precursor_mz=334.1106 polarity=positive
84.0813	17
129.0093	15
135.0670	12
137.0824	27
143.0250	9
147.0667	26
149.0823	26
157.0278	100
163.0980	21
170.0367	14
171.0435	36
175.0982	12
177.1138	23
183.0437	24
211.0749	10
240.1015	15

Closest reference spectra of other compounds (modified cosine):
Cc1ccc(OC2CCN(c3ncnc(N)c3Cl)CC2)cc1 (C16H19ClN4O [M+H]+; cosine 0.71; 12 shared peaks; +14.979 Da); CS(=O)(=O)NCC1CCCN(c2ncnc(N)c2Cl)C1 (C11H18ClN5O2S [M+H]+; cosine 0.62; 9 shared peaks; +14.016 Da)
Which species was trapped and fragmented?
[M+H]+
MONOISOTOPIC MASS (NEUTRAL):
333.1026
Which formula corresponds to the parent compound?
C12H20ClN5O2S
Which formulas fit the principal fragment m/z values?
177.1138 C9H13N4+; 171.0435 C6H8ClN4+; 163.0980 C8H11N4+; 157.0278 C5H6ClN4+; 149.0823 C7H9N4+; 147.0667 C7H7N4+; 137.0824 C6H9N4+; 84.0813 C5H10N+
Anyone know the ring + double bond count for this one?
5
Groups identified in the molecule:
sulfonamide, piperidine, pyrimidine, aryl chloride
Candidate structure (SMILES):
CCN(C1CCN(c2ncnc(N)c2Cl)CC1)S(C)(=O)=O
MS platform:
Bruker timsTOF Pro 2
Energy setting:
60 eV
Collision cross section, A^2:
176.2
